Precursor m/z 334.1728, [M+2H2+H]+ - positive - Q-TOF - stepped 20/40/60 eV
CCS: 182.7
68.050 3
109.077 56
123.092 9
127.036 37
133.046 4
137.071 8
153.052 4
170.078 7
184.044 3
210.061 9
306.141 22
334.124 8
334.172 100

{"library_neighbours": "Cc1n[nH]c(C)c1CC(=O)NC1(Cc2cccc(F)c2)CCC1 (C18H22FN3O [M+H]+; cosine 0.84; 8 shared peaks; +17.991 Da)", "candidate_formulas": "C12H19N5O6 (+2.1 ppm), C15H18F3N3O2 (-2.7 ppm), C18H20FN3S (-6.0 ppm), C12H20ClN7O2 (-7.5 ppm); 48 CHNOPSFCl formulas within 10 ppm", "formula": "C15H18F3N3O2", "fragments": "137.071 C7H9N2O+, 123.092 C7H11N2+, 109.077 C6H9N2+", "smiles": "CN1CCC2OCCN(C(=O)c3ncccc3C(F)(F)F)C2C1"}
